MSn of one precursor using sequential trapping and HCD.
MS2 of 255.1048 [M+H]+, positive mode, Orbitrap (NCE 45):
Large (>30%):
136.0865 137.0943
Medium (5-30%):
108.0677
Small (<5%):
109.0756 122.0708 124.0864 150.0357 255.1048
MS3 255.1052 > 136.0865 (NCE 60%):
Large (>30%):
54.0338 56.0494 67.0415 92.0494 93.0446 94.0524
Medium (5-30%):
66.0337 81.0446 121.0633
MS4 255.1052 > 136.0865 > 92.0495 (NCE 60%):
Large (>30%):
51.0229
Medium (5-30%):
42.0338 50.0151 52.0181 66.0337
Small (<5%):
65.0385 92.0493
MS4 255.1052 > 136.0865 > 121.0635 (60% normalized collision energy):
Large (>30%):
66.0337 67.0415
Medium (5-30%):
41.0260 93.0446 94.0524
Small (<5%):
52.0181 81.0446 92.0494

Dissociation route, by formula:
C11H13F2N4O+ -(C4H3F2NO)-> C7H10N3+ -(CH4N2)-> C6H6N+
C11H13F2N4O+ -(C4H3F2NO)-> C7H10N3+ -(CH3)-> C6H7N3+
Formula:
C11H12F2N4O
What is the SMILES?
c1(NCc2cc(C(F)F)on2)cc(CC)ncn1
